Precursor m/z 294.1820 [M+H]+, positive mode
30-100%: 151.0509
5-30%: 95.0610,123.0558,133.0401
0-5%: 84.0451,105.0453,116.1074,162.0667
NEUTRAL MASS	293.1739
FORMULA	C15H23N3O3
PRECURSOR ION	C15H24N3O3+
SMILES	CCOc1ncc(C)cc1NC(=O)N1CCCOC(C)C1
INSTRUMENT	Bruker timsTOF Pro 2
COLLISION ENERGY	40 eV
CCS	174.1
